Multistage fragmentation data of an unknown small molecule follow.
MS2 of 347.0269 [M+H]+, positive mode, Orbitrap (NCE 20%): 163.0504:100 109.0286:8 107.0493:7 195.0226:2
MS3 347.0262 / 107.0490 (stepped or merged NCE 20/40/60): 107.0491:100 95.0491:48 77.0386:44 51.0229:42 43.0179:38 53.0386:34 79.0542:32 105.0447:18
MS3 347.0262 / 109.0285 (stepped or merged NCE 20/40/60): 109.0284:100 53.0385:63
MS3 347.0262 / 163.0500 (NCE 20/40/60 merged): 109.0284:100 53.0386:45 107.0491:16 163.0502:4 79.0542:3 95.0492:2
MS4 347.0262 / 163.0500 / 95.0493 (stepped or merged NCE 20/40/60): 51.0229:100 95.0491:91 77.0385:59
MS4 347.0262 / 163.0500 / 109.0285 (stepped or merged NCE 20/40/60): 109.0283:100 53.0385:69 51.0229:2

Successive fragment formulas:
C14H11N4O3S2+, minus C6H4N2OS2 gives C8H7N2O2+, minus C2H2N2 gives C6H5O2+
1. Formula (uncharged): C14H10N4O3S2
2. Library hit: 2-(5-methylfuran-2-yl)-5-({[5-(thiophen-2-yl)-1,3,4-oxadiazol-2-yl]sulfanyl}methyl)-1,3,4-oxadiazole
3. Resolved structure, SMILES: Cc1ccc(-c2nnc(CSc3nnc(-c4cccs4)o3)o2)o1
